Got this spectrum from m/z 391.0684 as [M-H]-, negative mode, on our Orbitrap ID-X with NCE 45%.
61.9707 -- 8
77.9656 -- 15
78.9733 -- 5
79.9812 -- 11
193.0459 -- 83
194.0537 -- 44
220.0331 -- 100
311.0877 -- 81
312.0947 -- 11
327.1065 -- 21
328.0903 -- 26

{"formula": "C17H14F2N4O3S", "precursor_ion": "C17H13F2N4O3S-", "smiles": "NS(=O)(=O)Cc1ccc(C(=O)Nc2cc(-c3cc(F)cc(F)c3)[nH]n2)cc1"}
